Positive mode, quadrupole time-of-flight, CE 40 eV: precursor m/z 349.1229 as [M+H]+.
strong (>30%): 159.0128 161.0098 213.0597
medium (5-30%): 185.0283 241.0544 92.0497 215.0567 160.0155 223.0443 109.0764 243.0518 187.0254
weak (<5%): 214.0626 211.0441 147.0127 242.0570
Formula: C17H18ClFN4O
Rdbe: 10
Groups: amide, pyridine, piperidine, aryl fluoride, aryl chloride
Name: 1-(5-chloro-3-fluoropyridin-2-yl)-N-[(pyridin-3-yl)methyl]piperidine-4-carboxamide
Smiles: O=C(NCc1cccnc1)C1CCN(c2ncc(Cl)cc2F)CC1
